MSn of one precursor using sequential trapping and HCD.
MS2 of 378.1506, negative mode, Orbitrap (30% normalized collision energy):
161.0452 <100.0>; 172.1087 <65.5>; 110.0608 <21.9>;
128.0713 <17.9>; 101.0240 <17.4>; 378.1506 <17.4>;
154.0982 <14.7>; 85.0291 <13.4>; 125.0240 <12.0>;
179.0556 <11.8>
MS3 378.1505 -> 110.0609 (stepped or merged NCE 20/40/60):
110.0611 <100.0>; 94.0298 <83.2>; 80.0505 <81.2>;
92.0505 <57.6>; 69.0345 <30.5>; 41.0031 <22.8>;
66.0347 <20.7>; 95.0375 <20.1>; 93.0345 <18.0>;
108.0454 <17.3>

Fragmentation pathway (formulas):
C14H24N3O9- -(C8H16N2O8)-> C6H8NO-
Question: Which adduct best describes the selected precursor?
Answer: [M-H]-
Question: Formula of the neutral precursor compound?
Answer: C14H25N3O9
Question: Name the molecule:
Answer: Kasuminl
Question: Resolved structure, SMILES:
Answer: CC1OC(OC2C(O)C(O)C(O)C(O)C2O)C(N)CC1N=C(N)C(=O)O
